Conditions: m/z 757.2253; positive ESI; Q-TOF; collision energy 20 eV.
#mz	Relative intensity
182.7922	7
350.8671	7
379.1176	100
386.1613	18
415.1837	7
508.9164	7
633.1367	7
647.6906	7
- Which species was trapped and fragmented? [2M+H]+
- Based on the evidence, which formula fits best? C18H22N2O3S2
- how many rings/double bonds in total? 9
